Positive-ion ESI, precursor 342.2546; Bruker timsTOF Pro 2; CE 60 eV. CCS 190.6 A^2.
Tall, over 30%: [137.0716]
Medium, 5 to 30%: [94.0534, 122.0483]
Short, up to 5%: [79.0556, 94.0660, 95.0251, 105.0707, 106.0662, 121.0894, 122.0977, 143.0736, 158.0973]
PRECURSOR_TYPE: [M+H]+
The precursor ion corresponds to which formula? C21H32N3O+
Determine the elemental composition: C21H31N3O
Structural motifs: amide; benzene ring; pyrazole
Resolved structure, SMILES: CCc1cccc(CC)c1NC(=O)c1cc(C(C)C)n(C(C)(C)C)n1
